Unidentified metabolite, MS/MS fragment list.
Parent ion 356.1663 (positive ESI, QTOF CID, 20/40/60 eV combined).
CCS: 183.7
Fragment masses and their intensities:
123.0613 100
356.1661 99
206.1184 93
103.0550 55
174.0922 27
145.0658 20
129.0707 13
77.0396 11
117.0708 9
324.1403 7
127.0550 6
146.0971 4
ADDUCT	[M+H]+
FORMULA	C21H22FNO3
SMILES	COC(=O)C1CN(C(=O)C(C)c2cccc(F)c2)CC1c1ccccc1
NAME	methyl (3S,4R)-1-[2-(3-fluorophenyl)propanoyl]-4-phenylpyrrolidine-3-carboxylate
